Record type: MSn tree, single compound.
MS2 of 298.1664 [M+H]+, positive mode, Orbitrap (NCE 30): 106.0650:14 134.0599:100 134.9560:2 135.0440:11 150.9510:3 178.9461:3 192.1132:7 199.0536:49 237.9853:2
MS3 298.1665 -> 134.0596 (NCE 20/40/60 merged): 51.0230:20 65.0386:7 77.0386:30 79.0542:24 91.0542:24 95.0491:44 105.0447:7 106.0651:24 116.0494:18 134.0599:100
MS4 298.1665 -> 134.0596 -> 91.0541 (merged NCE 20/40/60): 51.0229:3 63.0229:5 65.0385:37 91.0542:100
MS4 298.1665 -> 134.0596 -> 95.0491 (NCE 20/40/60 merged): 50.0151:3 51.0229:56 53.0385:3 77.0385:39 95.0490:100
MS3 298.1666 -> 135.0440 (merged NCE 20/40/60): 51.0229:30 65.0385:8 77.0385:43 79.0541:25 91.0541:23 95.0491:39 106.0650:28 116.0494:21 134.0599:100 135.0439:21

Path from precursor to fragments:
C16H20N5O+ -(C8H12N4)-> C8H8NO+ -(CHNO)-> C7H7+
C16H20N5O+ -(C8H12N4)-> C8H8NO+ -(C2HN)-> C6H7O+
formula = C16H19N5O
smiles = CNc1ccccc1C(=O)N1CCN(c2cnccn2)CC1
name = N-methyl-2-[4-(pyrazin-2-yl)piperazine-1-carbonyl]aniline
